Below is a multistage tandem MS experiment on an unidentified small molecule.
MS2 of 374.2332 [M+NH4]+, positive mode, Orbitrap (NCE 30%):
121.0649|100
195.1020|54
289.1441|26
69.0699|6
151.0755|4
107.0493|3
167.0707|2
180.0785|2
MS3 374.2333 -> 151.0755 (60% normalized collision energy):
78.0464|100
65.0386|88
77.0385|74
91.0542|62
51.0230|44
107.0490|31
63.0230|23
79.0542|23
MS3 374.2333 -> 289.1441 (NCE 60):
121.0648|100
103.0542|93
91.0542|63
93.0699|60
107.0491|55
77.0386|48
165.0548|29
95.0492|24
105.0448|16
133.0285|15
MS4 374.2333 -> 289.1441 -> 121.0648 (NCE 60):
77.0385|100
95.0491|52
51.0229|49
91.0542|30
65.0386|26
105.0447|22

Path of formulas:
C22H32NO4+ -(C13H21NO2)-> C9H11O2+
C22H32NO4+ -(C5H11N)-> C17H21O4+ -(C9H12O3)-> C8H9O+
Provide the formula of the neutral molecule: C22H28O4. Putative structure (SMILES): CC(C)=CCOc1ccc(CCc2cc(OC)c(OC)c(OC)c2)cc1.
